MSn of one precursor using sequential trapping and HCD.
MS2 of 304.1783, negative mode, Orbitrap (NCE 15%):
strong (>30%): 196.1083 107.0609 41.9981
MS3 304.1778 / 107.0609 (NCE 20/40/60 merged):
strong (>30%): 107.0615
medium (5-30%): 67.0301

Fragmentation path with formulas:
C15H22N5O2-, minus C9H15N3O2 gives C6H7N2-
What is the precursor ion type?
[M-H]-
From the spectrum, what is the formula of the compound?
C15H23N5O2
SMILES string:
CNC(=O)CN1CCC(NC(=O)Nc2ccnc(C)c2)CC1
